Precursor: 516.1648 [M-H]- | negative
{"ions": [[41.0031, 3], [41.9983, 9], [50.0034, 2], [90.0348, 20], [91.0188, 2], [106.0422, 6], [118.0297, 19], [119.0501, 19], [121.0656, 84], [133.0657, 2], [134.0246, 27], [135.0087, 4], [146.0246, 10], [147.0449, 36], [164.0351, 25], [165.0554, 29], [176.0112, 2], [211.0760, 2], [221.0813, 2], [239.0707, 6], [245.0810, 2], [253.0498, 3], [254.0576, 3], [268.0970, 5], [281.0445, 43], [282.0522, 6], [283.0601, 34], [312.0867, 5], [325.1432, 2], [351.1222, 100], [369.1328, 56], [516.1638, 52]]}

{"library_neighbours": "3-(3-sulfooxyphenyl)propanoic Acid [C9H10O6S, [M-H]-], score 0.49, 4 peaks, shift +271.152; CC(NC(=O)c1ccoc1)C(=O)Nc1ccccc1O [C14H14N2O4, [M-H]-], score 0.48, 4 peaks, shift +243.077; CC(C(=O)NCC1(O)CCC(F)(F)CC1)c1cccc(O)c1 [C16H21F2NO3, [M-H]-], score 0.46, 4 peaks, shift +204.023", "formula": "C29H27NO8", "class": "Benzophenones", "smiles": "C1CCC(Oc2ccc(C(=O)c3ccc(OCc4ccc5c(=O)[nH]oc5c4)c(CCC(=O)O)c3)c(O)c2)C1", "instrument": "Orbitrap ID-X, MSn scans merged into one pseudo-MS2", "collision_energy": "stepped or merged NCE 20/30/40/60"}
